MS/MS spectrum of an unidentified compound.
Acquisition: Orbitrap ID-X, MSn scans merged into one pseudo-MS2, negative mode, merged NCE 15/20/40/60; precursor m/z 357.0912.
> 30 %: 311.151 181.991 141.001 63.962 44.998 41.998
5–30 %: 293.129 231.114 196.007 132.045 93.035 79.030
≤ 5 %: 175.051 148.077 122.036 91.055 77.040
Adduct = [M-H]-
Formula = C18H18N2O4S
Groups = amide; lactam; sulfonamide; benzene ring
Smiles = CC(Cc1ccccc1)NC(=O)CN1C(=O)c2ccccc2S1(=O)=O
